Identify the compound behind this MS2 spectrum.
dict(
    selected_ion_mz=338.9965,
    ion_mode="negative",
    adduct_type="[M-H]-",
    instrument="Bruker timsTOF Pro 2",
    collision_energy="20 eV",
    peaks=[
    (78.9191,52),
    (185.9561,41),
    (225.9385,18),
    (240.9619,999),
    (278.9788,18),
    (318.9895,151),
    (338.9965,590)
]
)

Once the [M-H]- adduct is accounted for, M = 338.9965 + 1.0073 = 340.0038 Da.
The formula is C11H12BrF3N2O2 (+1.0 ppm, RDBE 5).
Can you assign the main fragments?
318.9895 C11H10BrF2N2O2-, loss of hydrogen fluoride (FH)
240.9619 C8H6BrN2O2-, loss of C3H5F3
185.9561 C6H5BrNO-, loss of C5H6F3NO
78.9191 Br-, loss of C11H11F3N2O2; bromide
Candidate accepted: COc1ncc(Br)cc1CNC(=O)C(C)C(F)(F)F, C11H12BrF3N2O2.
